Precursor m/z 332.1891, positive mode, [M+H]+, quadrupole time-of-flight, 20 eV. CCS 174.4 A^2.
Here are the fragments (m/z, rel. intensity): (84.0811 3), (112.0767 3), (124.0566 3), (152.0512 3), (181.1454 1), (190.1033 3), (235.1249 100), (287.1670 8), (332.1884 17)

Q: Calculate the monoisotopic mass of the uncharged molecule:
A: 331.1808
Q: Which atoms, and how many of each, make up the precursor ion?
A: C17H23FN5O+
Q: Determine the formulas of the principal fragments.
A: 287.1670 C16H20FN4+, 235.1249 C13H16FN2O+, 152.0512 C8H7FNO+
Q: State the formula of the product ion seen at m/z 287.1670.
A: C16H20FN4+
Q: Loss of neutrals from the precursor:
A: CH3NO (formamide (or NH3 + CO)) to 287.1670
Q: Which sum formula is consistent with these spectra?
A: C17H22FN5O
Q: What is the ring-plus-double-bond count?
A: 9
Q: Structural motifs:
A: amide; tertiary amine; benzene ring; pyrrolidine; aryl fluoride
Q: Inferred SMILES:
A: Cc1nc(C)n(CC2CCCN2C(C(N)=O)c2ccc(F)cc2)n1
